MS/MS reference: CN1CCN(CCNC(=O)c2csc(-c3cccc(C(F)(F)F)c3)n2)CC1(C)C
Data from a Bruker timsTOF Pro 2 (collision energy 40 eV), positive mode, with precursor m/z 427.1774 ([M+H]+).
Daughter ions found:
               m/z Relative intensity
=====================================
          255.0207                  9
          256.0060                 11
          299.0465                100
          313.0633                  2
          342.0890                  2
          370.1202                  5
          409.1678                  2
          427.1781                  4
CCS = 206.7
